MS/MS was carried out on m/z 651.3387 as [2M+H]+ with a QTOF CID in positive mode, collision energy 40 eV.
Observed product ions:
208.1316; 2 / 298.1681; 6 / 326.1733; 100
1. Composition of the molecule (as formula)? C16H19N7O
2. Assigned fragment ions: 326.1733 C16H20N7O+
3. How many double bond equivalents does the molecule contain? 11
4. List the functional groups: amide, benzene ring
5. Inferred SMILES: CC(C)c1nnc2n1CCN(C(=O)Cn1nnc3ccccc31)C2
